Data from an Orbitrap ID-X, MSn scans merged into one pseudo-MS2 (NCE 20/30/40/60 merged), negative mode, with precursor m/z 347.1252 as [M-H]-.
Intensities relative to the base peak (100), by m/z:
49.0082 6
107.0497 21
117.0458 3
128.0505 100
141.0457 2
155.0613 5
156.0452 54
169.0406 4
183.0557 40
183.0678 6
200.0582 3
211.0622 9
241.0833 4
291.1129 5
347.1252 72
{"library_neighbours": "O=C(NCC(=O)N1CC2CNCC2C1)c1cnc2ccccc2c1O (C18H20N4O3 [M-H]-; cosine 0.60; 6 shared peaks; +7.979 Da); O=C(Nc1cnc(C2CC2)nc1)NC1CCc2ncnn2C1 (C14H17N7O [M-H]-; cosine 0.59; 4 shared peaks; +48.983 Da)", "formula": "C18H16N6O2", "fragments": "211.0622 C11H7N4O-; 183.0557 C11H7N2O-; 156.0452 C10H6NO-; 128.0505 C9H6N-; 107.0497 C7H7O-", "smiles": "n1nnn2c1NC(C)=C(C(=O)OCc1ccccc1)C2c1ccccn1"}
